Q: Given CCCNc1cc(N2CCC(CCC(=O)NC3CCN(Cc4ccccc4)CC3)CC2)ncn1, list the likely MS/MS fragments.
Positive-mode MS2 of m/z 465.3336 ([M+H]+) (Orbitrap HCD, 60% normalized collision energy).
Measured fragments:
peak_list = [(91.0539, 999), (174.1276, 248), (275.1869, 155), (465.3331, 61), (165.1134, 48), (82.0649, 45), (273.1712, 44), (292.2133, 41), (84.0805, 21)]
